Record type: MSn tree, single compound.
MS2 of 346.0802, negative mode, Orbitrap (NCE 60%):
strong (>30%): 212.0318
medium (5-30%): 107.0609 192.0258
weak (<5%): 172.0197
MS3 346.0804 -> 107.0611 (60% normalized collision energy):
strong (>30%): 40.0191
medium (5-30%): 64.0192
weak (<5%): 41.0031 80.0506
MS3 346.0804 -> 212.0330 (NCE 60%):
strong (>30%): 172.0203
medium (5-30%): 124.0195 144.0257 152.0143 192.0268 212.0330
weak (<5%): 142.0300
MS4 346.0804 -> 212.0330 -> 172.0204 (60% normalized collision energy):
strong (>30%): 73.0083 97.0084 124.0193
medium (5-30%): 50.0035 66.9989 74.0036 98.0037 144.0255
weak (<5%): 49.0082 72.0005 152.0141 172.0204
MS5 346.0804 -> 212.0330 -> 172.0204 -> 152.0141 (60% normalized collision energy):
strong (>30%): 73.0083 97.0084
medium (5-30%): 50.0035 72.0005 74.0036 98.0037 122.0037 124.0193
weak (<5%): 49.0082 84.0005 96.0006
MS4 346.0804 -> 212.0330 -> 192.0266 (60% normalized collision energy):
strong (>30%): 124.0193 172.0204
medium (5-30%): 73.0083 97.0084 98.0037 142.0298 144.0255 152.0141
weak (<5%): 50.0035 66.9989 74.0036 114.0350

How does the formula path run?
C17H11F3N3O2- -(C11H4F3NO2)-> C6H7N2-
C17H11F3N3O2- -(C7H6N2O)-> C10H5F3NO- -(F2H2)-> C10H3FNO- -(FH)-> C10H2NO-
C17H11F3N3O2- -(C7H6N2O)-> C10H5F3NO- -(FH)-> C10H4F2NO-
Adduct: [M-H]-
Formula: C17H12F3N3O2
Smiles: Cc1ccnc(NC(=O)c2c[nH]c3c(C(F)(F)F)cccc3c2=O)c1
Name: 4-hydroxy-N-(4-methylpyridin-2-yl)-8-(trifluoromethyl)quinoline-3-carboxamide
